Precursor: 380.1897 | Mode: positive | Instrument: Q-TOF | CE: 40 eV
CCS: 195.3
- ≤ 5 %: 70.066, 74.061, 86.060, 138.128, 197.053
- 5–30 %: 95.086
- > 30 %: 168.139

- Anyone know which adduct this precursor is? [M+H]+
- Which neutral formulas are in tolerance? C18H23F2N5O2 (+1.2 ppm), C10H28ClF2N9S (-5.5 ppm), C11H28F3N7S2 (+6.5 ppm), C15H27ClFN5O3 (+10.0 ppm); 60 CHNOPSFCl formulas within 10 ppm
- What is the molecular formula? C18H23F2N5O2
- What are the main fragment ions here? 168.139 C10H18NO+; 95.086 C7H11+; 86.060 C4H8NO+
- Resolved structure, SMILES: FC(F)Oc1ccc(-n2nnnc2CN2CCOC3(CCCCC3)C2)cc1
